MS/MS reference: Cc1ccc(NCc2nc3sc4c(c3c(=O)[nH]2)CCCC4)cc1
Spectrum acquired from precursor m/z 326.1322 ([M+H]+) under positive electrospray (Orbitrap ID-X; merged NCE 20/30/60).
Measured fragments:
219.0587	100	C11H11N2OS+
177.0479	61	C9H9N2S+
326.1317	54	C18H20N3OS+
216.0590	7	C11H10N3S+
309.1055	7	C18H17N2OS+
192.0474	6
144.0679	4
202.0319	4	C11H8NOS+
160.0212	4
176.0527	3
55.0540	3	C4H7+
83.0852	3
